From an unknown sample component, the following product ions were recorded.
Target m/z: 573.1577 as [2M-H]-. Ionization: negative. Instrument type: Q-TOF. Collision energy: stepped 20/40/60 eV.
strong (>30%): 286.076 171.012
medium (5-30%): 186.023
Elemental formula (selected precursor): C24H33N2O10S2-. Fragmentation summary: 286.076 C12H16NO5S-, 186.023 C7H8NO3S-, 171.012 C7H7O3S-. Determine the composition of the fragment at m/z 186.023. C7H8NO3S-. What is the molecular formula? C12H17NO5S. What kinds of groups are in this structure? carboxylic acid, methoxy, sulfonamide, benzene ring. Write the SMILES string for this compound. COc1ccc(S(=O)(=O)NC(C(=O)O)C(C)C)cc1.
